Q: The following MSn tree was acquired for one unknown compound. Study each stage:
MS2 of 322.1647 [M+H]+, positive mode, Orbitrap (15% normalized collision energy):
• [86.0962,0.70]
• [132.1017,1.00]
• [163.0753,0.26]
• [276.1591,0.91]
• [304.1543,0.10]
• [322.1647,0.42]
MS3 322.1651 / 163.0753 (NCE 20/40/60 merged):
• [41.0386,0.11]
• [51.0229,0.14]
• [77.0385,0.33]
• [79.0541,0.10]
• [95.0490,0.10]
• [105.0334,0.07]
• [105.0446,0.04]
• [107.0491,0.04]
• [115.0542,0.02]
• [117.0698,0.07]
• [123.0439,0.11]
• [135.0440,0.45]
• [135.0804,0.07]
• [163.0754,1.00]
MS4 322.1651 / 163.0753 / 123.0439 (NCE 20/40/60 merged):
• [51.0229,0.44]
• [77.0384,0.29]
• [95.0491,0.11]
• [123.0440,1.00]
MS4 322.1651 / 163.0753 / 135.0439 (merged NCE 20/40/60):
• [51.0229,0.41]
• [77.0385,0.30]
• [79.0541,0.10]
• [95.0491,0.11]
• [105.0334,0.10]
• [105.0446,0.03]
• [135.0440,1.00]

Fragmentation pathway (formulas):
C17H24NO5+, minus C7H13NO3 gives C10H11O2+, minus C3H4 gives C7H7O2+
C17H24NO5+, minus C7H13NO3 gives C10H11O2+, minus C2H4 gives C8H7O2+
State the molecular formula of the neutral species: C17H23NO5
Output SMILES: CCC(C)C(NC(=O)Cc1ccc2c(c1)OCCCO2)C(=O)O
